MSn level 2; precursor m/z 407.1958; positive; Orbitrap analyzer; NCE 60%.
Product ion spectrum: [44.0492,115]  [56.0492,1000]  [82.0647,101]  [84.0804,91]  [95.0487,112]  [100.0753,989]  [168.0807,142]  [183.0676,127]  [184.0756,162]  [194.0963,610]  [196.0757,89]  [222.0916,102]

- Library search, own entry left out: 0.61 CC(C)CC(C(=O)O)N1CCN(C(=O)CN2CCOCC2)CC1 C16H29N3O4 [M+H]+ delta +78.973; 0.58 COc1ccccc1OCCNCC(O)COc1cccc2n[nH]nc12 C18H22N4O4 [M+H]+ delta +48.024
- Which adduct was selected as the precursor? [M+H]+
- Molecular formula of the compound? C24H26N2O4
- Functional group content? alcohol; methoxy; secondary amine; benzene ring; indole
- Predicted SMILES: C(COc1ccccc1OC)NCC(O)COc1cccc2[nH]c3ccccc3c12
- What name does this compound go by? carvedilol
